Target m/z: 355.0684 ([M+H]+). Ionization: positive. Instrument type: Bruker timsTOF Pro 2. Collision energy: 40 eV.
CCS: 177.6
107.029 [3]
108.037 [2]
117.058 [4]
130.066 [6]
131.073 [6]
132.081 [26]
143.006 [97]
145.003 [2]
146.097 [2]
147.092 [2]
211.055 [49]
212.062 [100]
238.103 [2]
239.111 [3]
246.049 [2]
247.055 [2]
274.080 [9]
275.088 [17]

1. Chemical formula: C16H16ClFN2O2S
2. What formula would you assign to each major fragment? 274.080 C16H14ClFN+; 143.006 C7H5ClF+; 132.081 C9H10N+
3. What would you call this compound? 1-[(3-chloro-2-fluorophenyl)methyl]-1,2,3,4-tetrahydroquinoline-7-sulfonamide
4. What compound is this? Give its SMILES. NS(=O)(=O)c1ccc2c(c1)N(Cc1cccc(Cl)c1F)CCC2
